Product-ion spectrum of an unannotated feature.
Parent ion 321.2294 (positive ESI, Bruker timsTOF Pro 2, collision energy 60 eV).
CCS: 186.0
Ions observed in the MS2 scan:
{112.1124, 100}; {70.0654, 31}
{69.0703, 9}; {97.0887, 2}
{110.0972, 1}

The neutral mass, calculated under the [M+H]+ assumption, is 321.2294 - 1.0073 = 320.2221 Da.
Taking C17H28N4O2 from the 12 candidates at 10 ppm (+2.8 ppm error, RDBE 6).
Main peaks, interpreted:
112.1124 C7H14N+, loss of C10H15N3O2
70.0654 C4H8N+, loss of C13H21N3O2; pyrrolinium (proline/pyrrolidine immonium)
69.0703 C5H9+, loss of C12H20N4O2
Cleaved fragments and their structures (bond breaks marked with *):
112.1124 *CN1CCC(C)CC1
Pretty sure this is n1cc(C2CN(C(=O)CN3CCC(C)CC3)CC2CO)cn1C - formula checks out as C17H28N4O2.
